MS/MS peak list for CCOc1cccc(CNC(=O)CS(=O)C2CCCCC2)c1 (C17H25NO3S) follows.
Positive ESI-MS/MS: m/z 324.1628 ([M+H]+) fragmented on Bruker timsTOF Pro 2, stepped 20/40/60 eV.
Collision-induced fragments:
mass         Int.
77.0386      11
79.0542      11
91.0543      14
107.0493     33
135.0810     100
167.0532     3
179.0526     3
196.0794     3
224.0744     5
242.0850     51
244.0827     3
324.1622     3
Ion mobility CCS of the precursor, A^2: 175.2
